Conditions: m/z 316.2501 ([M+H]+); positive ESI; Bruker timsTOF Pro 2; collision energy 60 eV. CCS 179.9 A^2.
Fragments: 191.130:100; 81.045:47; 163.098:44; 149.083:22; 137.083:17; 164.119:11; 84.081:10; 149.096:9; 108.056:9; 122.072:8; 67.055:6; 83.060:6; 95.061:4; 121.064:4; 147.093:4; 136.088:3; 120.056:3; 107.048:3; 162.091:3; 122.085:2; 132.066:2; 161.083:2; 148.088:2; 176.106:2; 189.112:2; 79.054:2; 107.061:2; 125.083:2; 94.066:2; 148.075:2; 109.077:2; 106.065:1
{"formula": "C18H29N5", "smiles": "CNc1cc(N2CCCC2CNC2CCC23CCCC3)ncn1"}
